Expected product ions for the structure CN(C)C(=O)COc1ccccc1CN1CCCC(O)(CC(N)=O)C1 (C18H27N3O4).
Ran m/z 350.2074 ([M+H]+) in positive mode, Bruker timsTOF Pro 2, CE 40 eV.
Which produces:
Large (above 30% of base peak)	86.0602 [C4H8NO+] / 121.0651 [C8H9O+] / 164.1077 [C10H14NO+]
Medium (5-30%)	91.0543 [C7H7+] / 93.0698 [C7H9+] / 192.1026 [C11H14NO2+]
Small (below 5%)	136.1125 [C9H14N+]
